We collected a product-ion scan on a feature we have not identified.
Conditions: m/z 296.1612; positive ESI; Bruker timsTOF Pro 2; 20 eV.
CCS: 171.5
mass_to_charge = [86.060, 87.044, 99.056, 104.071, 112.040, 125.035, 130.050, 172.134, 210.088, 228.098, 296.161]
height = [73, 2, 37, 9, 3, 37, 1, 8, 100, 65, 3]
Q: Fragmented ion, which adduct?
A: [M+H]+
Q: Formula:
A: C14H21N3O4
Q: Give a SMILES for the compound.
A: Cc1cc(NC(=O)NCCCC(=O)OC2CCCC2)no1
